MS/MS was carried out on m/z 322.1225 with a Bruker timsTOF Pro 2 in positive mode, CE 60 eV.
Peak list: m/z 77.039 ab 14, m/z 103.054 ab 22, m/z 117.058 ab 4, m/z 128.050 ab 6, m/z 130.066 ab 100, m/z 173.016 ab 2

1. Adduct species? [M+H]+
2. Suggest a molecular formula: C15H19N3O3S
3. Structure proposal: CS(=O)(=O)N1CCN(C(=O)Cn2ccc3ccccc32)CC1
